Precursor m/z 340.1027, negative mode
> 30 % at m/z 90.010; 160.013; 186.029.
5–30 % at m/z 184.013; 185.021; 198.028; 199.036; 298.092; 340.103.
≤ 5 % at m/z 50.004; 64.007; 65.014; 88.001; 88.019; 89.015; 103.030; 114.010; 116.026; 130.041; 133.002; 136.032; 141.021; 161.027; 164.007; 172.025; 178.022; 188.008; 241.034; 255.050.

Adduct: [M-H]-
Candidate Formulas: C14H14F3N5O2 (+0.1 ppm), C13H25Cl2N3OS (+1.3 ppm), C8H20Cl2F3N7 (-2.8 ppm); 34 CHNOPSFCl formulas within 5 ppm
Formula: C14H14F3N5O2
Fragments: 298.092 C12H11F3N5O-, 198.028 C8H3F3N3-, 186.029 C7H3F3N3-, 184.013 C7HF3N3-, 116.026 C6H2N3-
Neutral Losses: C2H2O (ketene) to 298.092
Smiles: CC(=O)N1CCN(C(=O)c2cncc3[nH]c(C(F)(F)F)nc23)CC1
Instrument: Orbitrap ID-X, MSn scans merged into one pseudo-MS2
Collision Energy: NCE 20/40/60 merged
